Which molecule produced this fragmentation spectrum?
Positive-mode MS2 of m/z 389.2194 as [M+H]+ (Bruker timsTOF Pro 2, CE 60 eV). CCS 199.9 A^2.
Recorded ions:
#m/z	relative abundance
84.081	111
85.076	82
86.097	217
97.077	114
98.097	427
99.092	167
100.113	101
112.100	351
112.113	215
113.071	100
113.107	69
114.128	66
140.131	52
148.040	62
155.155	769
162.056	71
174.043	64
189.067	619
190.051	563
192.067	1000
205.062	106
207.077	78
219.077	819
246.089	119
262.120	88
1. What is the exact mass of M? 388.2111
2. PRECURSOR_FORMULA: C20H29N4O4+
3. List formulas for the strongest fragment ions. 219.077 C11H11N2O3+, 190.051 C10H8NO3+, 189.067 C10H9N2O2+, 155.155 C9H19N2+, 98.097 C6H12N+
4. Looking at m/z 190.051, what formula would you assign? C10H8NO3+
5. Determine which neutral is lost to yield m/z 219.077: C9H18N2O
6. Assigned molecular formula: C20H28N4O4
7. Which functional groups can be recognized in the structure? lactam, methoxy, tertiary amine, benzene ring, piperazine, pyrimidine
8. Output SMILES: COc1cc2nc(CN3CCN(CC(C)C)C(=O)C3C)[nH]c(=O)c2cc1OC
